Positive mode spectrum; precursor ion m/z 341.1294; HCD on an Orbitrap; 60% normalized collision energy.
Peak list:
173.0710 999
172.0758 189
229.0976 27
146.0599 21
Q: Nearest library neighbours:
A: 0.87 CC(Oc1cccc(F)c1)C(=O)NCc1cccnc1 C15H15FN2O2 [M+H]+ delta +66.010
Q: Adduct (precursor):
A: [M+H]+
Q: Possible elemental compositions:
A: C17H19F3N2S (+0.1 ppm), C19H17FN2O3 (-0.6 ppm), C13H25ClN2O4S (-0.7 ppm), C11H19ClF2N6O2 (-1.4 ppm), C13H22ClF5O2 (-2.1 ppm); 37 CHNOPSFCl formulas within 5 ppm
Q: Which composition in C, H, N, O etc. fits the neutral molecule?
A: C19H17FN2O3
Q: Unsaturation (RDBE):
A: 12
Q: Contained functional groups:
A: amide, benzene ring, pyridine, furan, aryl fluoride
Q: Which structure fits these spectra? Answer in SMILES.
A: CC(Oc1ccccc1F)C(=O)NCc1cncc(-c2ccco2)c1
